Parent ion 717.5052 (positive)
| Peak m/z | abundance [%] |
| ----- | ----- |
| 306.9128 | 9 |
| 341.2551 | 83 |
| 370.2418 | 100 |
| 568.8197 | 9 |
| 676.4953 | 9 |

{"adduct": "[2M+Na]+", "formula": "C20H33N3O2", "precursor_ion": "C40H66N6NaO4+", "instrument": "Bruker timsTOF Pro 2", "collision_energy": "20 eV", "ccs": "282.0"}
